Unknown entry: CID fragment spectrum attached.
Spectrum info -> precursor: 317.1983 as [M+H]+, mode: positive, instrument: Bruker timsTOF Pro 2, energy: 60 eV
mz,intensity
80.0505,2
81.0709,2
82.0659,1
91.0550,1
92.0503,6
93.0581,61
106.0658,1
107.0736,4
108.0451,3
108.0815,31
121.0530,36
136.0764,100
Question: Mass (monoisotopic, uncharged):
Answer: 316.1899
Question: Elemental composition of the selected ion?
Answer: C17H25N4O2+
Question: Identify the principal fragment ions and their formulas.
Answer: 136.0764 C8H10NO+; 108.0815 C7H10N+; 108.0451 C6H6NO+; 107.0736 C7H9N+; 93.0581 C6H7N+; 92.0503 C6H6N+
Question: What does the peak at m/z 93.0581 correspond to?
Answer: C6H7N+
Question: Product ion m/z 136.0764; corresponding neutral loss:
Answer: C9H15N3O
Question: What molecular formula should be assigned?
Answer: C17H24N4O2
Question: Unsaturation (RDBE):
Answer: 8
Question: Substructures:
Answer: amide
Question: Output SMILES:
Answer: CCc1c(C(=O)NC2CCC(Cc3nnc(C)o3)C2)ccn1C
